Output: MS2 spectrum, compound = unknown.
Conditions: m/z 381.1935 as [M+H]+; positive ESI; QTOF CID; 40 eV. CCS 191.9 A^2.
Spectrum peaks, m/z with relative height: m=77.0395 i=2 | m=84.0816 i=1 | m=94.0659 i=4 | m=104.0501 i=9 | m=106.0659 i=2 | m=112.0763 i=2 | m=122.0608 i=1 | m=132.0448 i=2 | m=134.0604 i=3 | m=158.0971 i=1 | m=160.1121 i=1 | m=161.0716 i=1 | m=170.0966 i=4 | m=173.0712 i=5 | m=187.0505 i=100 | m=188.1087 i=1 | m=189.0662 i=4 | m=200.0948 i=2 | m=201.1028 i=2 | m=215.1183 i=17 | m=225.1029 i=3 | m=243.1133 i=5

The [M+H]+ assignment implies a neutral mass of 381.1935 - 1.0073 = 380.1862 Da.
There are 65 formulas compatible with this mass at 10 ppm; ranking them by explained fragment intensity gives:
C14H24N10OS +1.8 ppm, 100%
C21H24N4O3 +3.6 ppm, 100%
C18H25FN4O4 +0.6 ppm, 98%
C19H29N2O4P -0.7 ppm, 98%
C18H28N4O3S -5.2 ppm, 98%
Result: C21H24N4O3 (+3.6 ppm, RDBE 12). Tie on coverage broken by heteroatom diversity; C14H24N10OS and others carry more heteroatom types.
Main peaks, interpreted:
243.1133 C14H15N2O2+, loss of C7H10N2O
215.1183 C13H15N2O+, loss of C8H10N2O2
189.0662 C10H9N2O2+, loss of C11H16N2O
187.0505 C10H7N2O2+, loss of C11H18N2O
173.0712 C10H9N2O+, loss of C11H16N2O2
Matched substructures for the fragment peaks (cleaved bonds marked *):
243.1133 *C(=O)c1nn(-c2ccccc2)cc1OCC(C)C
215.1183 *c1nn(-c2ccccc2)cc1OCC(C)C
189.0662 *Oc1cn(-c2ccccc2)nc1C(*)=O
187.0505 *Oc1cn(-c2ccccc2)nc1C(*)=O
Pretty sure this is COc1ncccc1N(C)C(=O)c1nn(-c2ccccc2)cc1OCC(C)C - formula checks out as C21H24N4O3.
